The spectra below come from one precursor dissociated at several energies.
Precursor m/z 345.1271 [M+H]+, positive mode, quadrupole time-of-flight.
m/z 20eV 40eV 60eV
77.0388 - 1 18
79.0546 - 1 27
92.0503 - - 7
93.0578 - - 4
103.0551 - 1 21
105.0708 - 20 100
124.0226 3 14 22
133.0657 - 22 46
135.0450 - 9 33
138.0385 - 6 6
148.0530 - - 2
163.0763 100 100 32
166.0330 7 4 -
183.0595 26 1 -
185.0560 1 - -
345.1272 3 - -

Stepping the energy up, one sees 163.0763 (C10H11O2+) lose its lead to 105.0708 (C8H9+).
1. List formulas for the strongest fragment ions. 183.0595 C8H11N2OS+; 163.0763 C10H11O2+; 133.0657 C9H9O+; 124.0226 C6H6NS+; 105.0708 C8H9+; 103.0551 C8H7+; 79.0546 C6H7+; 77.0388 C6H5+
2. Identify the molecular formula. C18H20N2O3S
3. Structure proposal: CC(C)(NC(=O)CSCc1ccccn1)c1ccc2c(c1)OCO2
